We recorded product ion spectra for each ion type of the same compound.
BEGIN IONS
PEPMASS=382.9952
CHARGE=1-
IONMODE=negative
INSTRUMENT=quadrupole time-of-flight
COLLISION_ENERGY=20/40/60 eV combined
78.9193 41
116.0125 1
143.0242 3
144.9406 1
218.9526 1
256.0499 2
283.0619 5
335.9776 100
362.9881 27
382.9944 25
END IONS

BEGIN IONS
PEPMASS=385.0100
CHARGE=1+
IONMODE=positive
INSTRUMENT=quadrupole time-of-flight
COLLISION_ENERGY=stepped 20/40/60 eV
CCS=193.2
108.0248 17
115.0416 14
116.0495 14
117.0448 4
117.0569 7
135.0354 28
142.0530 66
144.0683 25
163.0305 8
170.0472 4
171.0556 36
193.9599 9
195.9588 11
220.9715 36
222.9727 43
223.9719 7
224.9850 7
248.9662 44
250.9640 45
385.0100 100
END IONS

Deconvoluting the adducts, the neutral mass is 384.0025 from 382.9952 as [M-H]-; 384.0027 from 385.0100 as [M+H]+.
State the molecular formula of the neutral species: C17H10BrFN4O. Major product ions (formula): from the [M+H]+ precursor, 248.9662 C10H6BrN2O+, 171.0556 C10H7N2O+, 144.0683 C9H8N2+, 142.0530 C9H6N2+, 135.0354 C7H4FN2+. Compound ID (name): 3-(4-bromo-1H-pyrazol-1-yl)-N-(4-cyano-2-fluorophenyl)benzamide. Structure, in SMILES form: N#Cc1ccc(NC(=O)c2cccc(-n3cc(Br)cn3)c2)c(F)c1.
